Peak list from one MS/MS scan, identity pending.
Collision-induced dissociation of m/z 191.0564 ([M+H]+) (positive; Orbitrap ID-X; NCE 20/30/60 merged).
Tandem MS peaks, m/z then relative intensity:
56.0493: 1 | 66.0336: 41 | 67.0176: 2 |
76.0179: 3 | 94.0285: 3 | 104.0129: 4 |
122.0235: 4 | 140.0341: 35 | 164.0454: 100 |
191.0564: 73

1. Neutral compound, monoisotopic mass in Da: 190.0491
2. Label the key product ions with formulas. 122.0235 C6H4NO2+; 104.0129 C6H2NO+
3. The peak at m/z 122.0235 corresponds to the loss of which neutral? C2H3N3
4. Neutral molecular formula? C8H6N4O2
5. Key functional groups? carboxylic acid, pyridine
6. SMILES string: O=C(O)c1ccnc(-n2cncn2)c1
